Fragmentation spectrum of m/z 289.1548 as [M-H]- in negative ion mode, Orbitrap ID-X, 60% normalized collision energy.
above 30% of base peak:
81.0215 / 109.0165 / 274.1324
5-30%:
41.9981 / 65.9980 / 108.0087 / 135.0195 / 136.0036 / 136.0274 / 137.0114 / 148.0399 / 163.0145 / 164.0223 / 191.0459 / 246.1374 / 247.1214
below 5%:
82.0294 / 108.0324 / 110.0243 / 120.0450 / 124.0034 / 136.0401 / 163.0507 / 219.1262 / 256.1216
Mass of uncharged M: 290.1630. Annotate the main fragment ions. 274.1324 C15H18N2O3-, 109.0165 C5H3NO2-, 81.0215 C4H3NO-. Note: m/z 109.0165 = C5H3NO2-. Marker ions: 41.9981 = cyanate. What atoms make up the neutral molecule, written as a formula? C16H22N2O3. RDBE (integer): 7. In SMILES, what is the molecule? C1CCC(C2CC2NC(=O)c2cc(=O)c(OC)c[nH]2)CC1.
